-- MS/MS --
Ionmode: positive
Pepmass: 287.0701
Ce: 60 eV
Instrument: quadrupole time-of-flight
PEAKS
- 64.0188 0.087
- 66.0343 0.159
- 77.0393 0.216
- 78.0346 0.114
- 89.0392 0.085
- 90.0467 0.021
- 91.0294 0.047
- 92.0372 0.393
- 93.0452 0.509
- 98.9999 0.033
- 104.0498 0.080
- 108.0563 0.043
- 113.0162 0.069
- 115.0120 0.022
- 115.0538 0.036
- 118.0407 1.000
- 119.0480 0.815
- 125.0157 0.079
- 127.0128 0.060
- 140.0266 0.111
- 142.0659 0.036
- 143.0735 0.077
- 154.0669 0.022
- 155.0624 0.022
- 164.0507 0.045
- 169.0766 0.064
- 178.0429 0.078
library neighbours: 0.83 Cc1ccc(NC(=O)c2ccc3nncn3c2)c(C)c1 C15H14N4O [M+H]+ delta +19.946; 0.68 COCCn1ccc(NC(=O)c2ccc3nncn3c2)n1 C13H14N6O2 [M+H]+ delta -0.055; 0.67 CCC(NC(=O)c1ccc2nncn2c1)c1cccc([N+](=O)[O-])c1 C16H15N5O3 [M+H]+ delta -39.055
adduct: [M+H]+
candidate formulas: C8H15FN2O6S (-2.3 ppm), C14H11ClN4O (+2.4 ppm), C16H11FO4 (-4.6 ppm), C12H7FN6O2 (+4.8 ppm); 52 CHNOPSFCl formulas within 10 ppm
formula: C14H11ClN4O
fragments: 119.0480 C8H7O+, 118.0407 C6H4N3+, 77.0393 C6H5+
smiles: Cc1ccc(NC(=O)c2ccc3nncn3c2)cc1Cl
